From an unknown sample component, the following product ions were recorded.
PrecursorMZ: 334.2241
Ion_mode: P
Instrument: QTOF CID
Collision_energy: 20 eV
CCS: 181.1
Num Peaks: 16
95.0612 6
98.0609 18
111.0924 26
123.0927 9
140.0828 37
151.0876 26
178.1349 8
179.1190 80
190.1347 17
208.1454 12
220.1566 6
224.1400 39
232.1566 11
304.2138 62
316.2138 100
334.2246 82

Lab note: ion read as [M+H]+, so M = 334.2241 - 1.0073 = 333.2168 Da.
The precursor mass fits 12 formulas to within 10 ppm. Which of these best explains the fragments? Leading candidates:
C17H27N5O2 +1.0 ppm, 100%
C14H28FN5O3 -2.4 ppm, 57%
C15H32N3O3P -3.9 ppm, 60%
C17H32FNO2S +9.1 ppm, 55%
On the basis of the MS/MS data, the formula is C17H27N5O2 (+1.0 ppm; 7 rings and double bonds).
Main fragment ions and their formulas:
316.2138 C17H26N5O+, loss of water (H2O)
304.2138 C16H26N5O+, loss of formaldehyde (CH2O)
224.1400 C11H18N3O2+, loss of C6H10N2
179.1190 C10H15N2O+, loss of C7H13N3O
140.0828 C6H10N3O+, loss of C11H18N2O
Fragment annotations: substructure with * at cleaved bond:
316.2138 *CCC(NCc1noc(CC(C)C)n1)C(*)c1c(C)nn(C)c1C
304.2138 *CC(NCc1noc(CC(C)C)n1)C(*)c1c(C)nn(C)c1C
224.1400 *C1OCCC1NCc1noc(CC(C)C)n1
179.1190 *C1CCOC1c1c(C)nn(C)c1C
Solution: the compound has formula C17H27N5O2 and SMILES Cc1nn(C)c(C)c1C1OCCC1NCc1noc(CC(C)C)n1.
